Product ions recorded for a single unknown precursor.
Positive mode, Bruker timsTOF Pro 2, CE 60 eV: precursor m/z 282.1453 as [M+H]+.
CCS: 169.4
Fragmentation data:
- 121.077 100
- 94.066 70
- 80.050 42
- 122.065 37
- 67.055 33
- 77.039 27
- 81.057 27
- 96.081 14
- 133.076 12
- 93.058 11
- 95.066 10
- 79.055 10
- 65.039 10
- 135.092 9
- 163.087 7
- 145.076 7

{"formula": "C13H19N3O4", "smiles": "Cc1ncc(C(=O)NCC(C)(O)C(=O)O)c(C(C)C)n1", "name": "2-hydroxy-2-methyl-3-{[2-methyl-4-(propan-2-yl)pyrimidin-5-yl]formamido}propanoic acid"}
